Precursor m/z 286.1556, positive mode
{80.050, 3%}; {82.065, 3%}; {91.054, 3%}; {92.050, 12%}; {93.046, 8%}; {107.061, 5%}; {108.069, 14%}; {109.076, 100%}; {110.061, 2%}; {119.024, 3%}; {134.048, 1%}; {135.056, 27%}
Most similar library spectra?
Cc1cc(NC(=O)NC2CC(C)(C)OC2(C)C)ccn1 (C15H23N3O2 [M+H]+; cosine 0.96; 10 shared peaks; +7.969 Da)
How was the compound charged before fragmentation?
[M+H]+
Possible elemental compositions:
C16H19N3O2 (+2.1 ppm), C15H24ClNO2 (-4.3 ppm), C8H23N5O4S (+4.4 ppm), C10H21F2N3O4 (-5.9 ppm); 21 CHNOPSFCl formulas within 10 ppm
Which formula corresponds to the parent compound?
C16H19N3O2
Lost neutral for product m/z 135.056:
C9H13NO
How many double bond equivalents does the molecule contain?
9
Chemical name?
1-(2-hydroxy-3-phenylpropyl)-3-(3-methylpyridin-4-yl)urea
Top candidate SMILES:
Cc1cnccc1NC(=O)NCC(O)Cc1ccccc1
Which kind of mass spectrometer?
Bruker timsTOF Pro 2
CE:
60 eV
Collision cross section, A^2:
172.0
